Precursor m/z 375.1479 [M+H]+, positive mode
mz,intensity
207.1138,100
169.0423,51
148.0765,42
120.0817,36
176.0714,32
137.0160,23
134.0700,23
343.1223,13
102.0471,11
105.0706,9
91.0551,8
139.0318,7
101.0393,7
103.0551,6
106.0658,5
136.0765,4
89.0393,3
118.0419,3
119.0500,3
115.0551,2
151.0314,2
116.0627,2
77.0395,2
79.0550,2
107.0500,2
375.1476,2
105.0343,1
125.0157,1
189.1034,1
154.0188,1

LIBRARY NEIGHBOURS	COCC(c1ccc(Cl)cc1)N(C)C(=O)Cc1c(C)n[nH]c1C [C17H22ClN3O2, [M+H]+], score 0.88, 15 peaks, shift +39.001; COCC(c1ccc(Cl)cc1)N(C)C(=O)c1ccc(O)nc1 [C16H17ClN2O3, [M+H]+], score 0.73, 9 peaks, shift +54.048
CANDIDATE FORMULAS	C17H30Cl2F2S (-1.9 ppm), C20H23ClN2O3 (+2.4 ppm), C19H23N2O4P (+2.9 ppm), C11H27N4O6PS (+4.6 ppm); 106 CHNOPSFCl formulas within 10 ppm
FORMULA	C20H23ClN2O3
SMILES	c1cc(CNC(C)=O)ccc1C(=O)N(C)C(COC)c1ccc(Cl)cc1
INSTRUMENT	Bruker timsTOF Pro 2
COLLISION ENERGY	20/40/60 eV combined
CCS	195.6
